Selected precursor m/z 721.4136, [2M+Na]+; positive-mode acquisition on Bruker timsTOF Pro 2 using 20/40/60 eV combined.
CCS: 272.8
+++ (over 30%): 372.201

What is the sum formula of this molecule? C17H27N5O3. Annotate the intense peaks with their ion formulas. 372.201 C17H27N5NaO3+.
